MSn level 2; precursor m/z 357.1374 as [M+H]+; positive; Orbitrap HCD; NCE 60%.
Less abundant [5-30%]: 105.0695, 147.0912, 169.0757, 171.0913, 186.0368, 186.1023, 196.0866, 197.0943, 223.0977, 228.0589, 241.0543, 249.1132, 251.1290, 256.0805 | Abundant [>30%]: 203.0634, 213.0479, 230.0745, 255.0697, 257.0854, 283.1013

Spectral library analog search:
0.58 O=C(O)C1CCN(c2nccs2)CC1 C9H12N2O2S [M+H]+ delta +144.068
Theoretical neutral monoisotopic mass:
356.1307
Formulas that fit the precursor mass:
C18H20N4O2S (-1.6 ppm), C13H20F4N4OS (+2.0 ppm), C18H17F5N2 (-3.0 ppm), C12H26Cl2N6S (-4.3 ppm); 40 CHNOPSFCl formulas within 5 ppm
Formula:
C18H20N4O2S
Identify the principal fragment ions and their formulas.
283.1013 C15H15N4S+; 257.0854 C13H13N4S+; 255.0697 C13H11N4S+; 241.0543 C12H9N4S+; 223.0977 C13H11N4+; 105.0695 C8H9+
Which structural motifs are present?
ester, thioether, benzene ring, pyrazole, pyrimidine
2D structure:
C(C)OC(=O)C(C)Sc1ncnc2c1cnn2-c1ccc(C)cc1C
